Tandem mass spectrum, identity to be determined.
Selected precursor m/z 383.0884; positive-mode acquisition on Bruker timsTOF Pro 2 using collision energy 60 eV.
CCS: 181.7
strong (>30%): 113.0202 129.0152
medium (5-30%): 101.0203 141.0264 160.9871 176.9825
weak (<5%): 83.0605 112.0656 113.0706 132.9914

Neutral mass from [M+H]+: 383.0884 - 1.0073 = 382.0811 Da.
Elemental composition C17H16F2N2O4S (+3.2 ppm, RDBE 10), picked from 189 formulas within 10 ppm.
Peak-by-peak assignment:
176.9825 C6H3F2O2S+, loss of C11H14N2O2
132.9914 C5H3F2S+, loss of C12H14N2O4
113.0202 C6H3F2+, loss of C11H14N2O4S
Observed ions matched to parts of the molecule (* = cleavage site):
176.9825 *S(=O)(=O)c1ccc(F)cc1F
113.0202 *c1ccc(F)cc1F
Top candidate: phenyl 4-(2,4-difluorobenzenesulfonyl)piperazine-1-carboxylate, C17H16F2N2O4S, SMILES c1ccc(OC(=O)N2CCN(S(=O)(=O)c3ccc(F)cc3F)CC2)cc1
Remember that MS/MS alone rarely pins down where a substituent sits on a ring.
